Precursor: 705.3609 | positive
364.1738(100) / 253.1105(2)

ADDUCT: [2M+Na]+
FORMULA: C18H23N5O2
PRECURSOR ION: C36H46N10NaO4+
FRAGMENTS: 364.1738 C18H23N5NaO2+
INSTRUMENT: Bruker timsTOF Pro 2
COLLISION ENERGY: 60 eV
CCS: 272.7
